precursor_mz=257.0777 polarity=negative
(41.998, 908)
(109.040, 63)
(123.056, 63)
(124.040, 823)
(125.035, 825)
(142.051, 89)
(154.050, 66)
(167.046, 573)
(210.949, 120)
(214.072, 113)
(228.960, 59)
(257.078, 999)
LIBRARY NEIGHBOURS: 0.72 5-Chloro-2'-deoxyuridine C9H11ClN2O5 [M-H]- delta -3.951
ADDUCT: [M-H]-
FORMULA: C10H14N2O6
FRAGMENTS: 214.072 C9H12NO5-; 167.046 C7H7N2O3-; 154.050 C7H8NO3-; 125.035 C5H5N2O2-; 124.040 C6H6NO2-; 123.056 C6H7N2O-; 109.040 C5H5N2O-; 41.998 CNO-
DIAGNOSTIC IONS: 41.998 = cyanate
CLASS: Nucleosides, nucleotides, and analogues / Pyrimidine nucleosides
NP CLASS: Carbohydrates > Nucleosides > Pyrimidine nucleos(t)ides
GROUPS: alcohol, pyrimidine
SMILES: Cc1cn(C2OC(CO)C(O)C2O)c(=O)[nH]c1=O
NAME: 5-Methyluridine
REPORTED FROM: Ctenodiscus crispatus
INSTRUMENT: Orbitrap ID-X
COLLISION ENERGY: NCE 20%
